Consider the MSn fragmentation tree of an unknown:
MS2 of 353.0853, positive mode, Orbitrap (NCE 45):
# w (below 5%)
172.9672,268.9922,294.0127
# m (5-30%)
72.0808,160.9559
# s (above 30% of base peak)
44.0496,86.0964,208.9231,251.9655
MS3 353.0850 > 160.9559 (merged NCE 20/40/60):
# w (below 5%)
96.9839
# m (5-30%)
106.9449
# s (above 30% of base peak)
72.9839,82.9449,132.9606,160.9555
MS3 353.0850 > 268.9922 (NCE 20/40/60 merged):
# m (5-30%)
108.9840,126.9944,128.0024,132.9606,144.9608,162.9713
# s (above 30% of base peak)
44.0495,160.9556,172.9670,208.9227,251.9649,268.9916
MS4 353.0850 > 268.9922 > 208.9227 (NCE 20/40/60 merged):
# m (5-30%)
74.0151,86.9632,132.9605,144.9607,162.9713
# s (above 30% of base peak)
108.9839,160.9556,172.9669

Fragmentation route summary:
C14H23Cl2N2O2S+ -(C6H12)-> C8H11Cl2N2O2S+ -(C2H8N2)-> C6H3Cl2O2S+
Question: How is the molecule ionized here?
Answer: [M+H]+
Question: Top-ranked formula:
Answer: C14H22Cl2N2O2S
Question: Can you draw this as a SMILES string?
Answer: CC(C)NCCN(C(C)C)S(=O)(=O)c1ccc(Cl)cc1Cl
